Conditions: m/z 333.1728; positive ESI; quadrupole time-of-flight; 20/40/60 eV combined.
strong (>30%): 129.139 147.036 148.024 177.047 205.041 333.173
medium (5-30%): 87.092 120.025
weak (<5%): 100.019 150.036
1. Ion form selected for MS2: [M+H]+
2. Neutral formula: C17H21FN4O2
3. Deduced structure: CC(C)N1CCN(C(=O)Cn2cnc3ccc(F)cc3c2=O)CC1
